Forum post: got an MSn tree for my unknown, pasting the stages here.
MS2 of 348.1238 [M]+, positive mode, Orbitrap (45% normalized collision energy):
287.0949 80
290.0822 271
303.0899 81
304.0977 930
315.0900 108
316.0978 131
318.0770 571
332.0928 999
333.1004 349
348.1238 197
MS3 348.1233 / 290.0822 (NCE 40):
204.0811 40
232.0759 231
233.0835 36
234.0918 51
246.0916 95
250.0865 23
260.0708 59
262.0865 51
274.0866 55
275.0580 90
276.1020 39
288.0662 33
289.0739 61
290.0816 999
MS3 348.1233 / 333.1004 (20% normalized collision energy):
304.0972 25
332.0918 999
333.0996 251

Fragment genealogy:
C21H18NO4+, minus C3H6O gives C18H12NO3+
C21H18NO4+, minus CH3 gives C20H15NO4+
FORMULA: C21H18NO4+
CLASS: Alkaloids and derivatives > Benzophenanthridine alkaloids > Quaternary benzophenanthridine alkaloids
NAME: chelerythrine
SMILES: c12cc3c(ccc4c5ccc(OC)c(OC)c5c[n+](C)c34)cc1OCO2
